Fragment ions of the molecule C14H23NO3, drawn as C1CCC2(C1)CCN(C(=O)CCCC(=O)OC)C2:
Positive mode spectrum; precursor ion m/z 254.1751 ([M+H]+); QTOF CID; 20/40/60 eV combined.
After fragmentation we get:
# large (>30%)
194.1549; 222.1499
# medium (5-30%)
109.1020; 126.1286; 254.1760
# small (<5%)
81.0706; 86.0606; 98.0606; 114.0560; 152.1079
